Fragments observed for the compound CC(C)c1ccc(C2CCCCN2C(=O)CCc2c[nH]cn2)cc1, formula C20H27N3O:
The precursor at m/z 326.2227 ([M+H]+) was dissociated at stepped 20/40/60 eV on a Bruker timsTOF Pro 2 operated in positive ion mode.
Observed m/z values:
strong (>30%): 326.2241 [C20H28N3O+] 123.0557 [C6H7N2O+] 81.0452 [C4H5N2+] 204.1751 [C14H22N+] 95.0609 [C5H7N2+]
medium (5-30%): 145.1016 [C11H13+] 117.0703 [C9H9+] 133.1016 [C10H13+]
CCS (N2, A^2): 189.8
